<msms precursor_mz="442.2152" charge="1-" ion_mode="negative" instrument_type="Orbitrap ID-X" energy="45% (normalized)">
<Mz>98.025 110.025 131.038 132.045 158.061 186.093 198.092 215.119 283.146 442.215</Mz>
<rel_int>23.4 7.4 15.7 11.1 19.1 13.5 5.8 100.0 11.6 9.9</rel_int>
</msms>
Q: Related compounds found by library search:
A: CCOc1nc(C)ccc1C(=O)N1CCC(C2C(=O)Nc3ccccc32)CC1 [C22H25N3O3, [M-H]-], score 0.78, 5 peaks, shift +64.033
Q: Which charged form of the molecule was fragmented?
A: [M-H]-
Q: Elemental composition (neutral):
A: C27H29N3O3
Q: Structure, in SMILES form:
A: O=C1Nc2ccccc2C1C1CCN(C(=O)C2CC(=O)N(c3ccc4c(c3)CCC4)C2)CC1
